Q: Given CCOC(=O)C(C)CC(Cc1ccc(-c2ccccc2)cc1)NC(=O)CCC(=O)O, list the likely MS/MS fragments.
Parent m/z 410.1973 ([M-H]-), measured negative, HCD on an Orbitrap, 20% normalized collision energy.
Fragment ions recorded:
strong (>30%): 99.008 [C4H3O3-]
medium (5-30%): 410.197 [C24H28NO5-] 392.186 [C24H26NO4-] 264.138 [C18H18NO-] 167.086 [C13H11-] 98.024 [C4H4NO2-]
weak (<5%): 145.050
